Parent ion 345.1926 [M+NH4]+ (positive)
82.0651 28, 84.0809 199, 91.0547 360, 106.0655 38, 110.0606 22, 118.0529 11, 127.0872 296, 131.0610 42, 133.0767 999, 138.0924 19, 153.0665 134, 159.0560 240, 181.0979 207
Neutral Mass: 327.1583
Candidate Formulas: C9H23FN7O3P (+1.1 ppm), C18H21N3O3 (+1.5 ppm), C16H26NO4P (-3.6 ppm), C14H27ClFNO4 (-7.6 ppm); 36 CHNOPSFCl formulas within 10 ppm
Formula: C18H21N3O3
Groups: amide; benzene ring; pyrrolidine
Smiles: CC(C)C(=O)N1CCCC1C(=O)Nc1ccc(-c2ncco2)cc1
Instrument: Bruker timsTOF Pro 2
Collision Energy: 40 eV
Ccs: 181.6
